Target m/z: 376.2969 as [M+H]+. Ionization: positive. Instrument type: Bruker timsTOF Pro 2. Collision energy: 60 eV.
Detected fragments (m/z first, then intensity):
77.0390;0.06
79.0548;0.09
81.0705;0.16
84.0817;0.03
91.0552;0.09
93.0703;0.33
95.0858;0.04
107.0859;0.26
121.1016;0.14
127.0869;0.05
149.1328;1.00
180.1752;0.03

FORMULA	C22H37N3O2
SMILES	C1C2CC3CC(C2)CC1(CN(C)C(=O)NC1CCN(C(=O)C(C)C)CC1)C3
